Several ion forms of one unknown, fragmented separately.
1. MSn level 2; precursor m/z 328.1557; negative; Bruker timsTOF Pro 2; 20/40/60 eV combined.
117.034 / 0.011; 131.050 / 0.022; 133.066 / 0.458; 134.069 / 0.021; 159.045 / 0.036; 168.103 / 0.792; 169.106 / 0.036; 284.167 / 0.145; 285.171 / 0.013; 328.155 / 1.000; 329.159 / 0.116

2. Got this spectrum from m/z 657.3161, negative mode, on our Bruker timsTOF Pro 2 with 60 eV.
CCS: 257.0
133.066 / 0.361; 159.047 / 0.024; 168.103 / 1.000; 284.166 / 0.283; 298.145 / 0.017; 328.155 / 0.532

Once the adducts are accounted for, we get 329.1630 from 328.1557 as [M-H]-; 329.1617 from 657.3161 as [2M-H]-.
From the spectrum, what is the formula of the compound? C19H23NO4. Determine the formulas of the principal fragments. from the [2M-H]- precursor, 328.155 C19H22NO4-, 284.166 C18H22NO2-, 168.103 C9H14NO2-, 133.066 C9H9O-. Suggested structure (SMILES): O=C(C1CCOc2ccccc21)N1CC2CCCCC2(C(=O)O)C1.
